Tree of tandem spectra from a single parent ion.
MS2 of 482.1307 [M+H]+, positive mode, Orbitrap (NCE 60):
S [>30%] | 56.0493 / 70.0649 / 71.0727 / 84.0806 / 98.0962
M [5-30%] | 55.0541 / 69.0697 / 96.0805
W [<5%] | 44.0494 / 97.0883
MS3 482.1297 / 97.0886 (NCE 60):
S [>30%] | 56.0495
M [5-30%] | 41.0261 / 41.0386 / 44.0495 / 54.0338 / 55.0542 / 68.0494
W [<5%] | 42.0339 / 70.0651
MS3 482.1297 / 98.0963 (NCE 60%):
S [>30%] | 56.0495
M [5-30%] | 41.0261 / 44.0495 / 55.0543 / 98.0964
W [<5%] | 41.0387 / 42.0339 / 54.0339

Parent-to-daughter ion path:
C25H25ClN3O3S+, minus C19H14ClN2O3S gives C6H11N+
C25H25ClN3O3S+, minus C19H13ClN2O3S gives C6H12N+
FORMULA: C25H24ClN3O3S
SMILES: COc1cc(-n2cnc3cc(-c4ccc(Cl)cc4)sc3c2=O)ccc1OCCN1CCCC1
